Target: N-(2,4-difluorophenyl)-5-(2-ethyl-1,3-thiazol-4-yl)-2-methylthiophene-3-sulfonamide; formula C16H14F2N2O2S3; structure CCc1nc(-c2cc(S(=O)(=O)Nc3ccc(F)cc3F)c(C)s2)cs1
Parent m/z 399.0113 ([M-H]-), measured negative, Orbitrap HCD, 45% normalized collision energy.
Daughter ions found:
mz,intensity,formula
123.0119,6,
127.0239,5,
128.0315,20,C6H4F2N-
191.9947,9,C9H6NS2-
194.0102,10,C9H8NS2-
207.0182,100,C10H9NS2-
399.0137,12,
